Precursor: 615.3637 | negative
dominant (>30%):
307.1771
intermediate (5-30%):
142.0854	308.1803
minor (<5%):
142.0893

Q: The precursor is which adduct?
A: [2M-H]-
Q: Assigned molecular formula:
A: C15H24N4O3
Q: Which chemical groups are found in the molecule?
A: carboxylic acid, urea, piperidine, pyrazole
Q: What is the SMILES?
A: CCc1nn(C)cc1CNC(=O)N1CC(C)CC(C(=O)O)C1
Q: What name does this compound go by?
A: 1-{[(3-ethyl-1-methyl-1H-pyrazol-4-yl)methyl]carbamoyl}-5-methylpiperidine-3-carboxylic acid
Q: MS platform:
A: Bruker timsTOF Pro 2
Q: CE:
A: 20 eV
Q: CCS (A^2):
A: 240.0
